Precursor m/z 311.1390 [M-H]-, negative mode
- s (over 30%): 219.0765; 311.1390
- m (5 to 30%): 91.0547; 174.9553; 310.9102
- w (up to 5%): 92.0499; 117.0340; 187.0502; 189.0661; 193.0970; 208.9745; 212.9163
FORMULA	C18H20N2O3
NEUTRAL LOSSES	C7H8 (toluene) to 219.0765
GROUPS	amide; methoxy; benzene ring
SMILES	COCCNC(=O)c1cccc(NC(=O)Cc2ccccc2)c1
NAME	N-(2-methoxyethyl)-3-[(phenylacetyl)amino]benzamide
INSTRUMENT	Orbitrap ID-X
COLLISION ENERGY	NCE 20
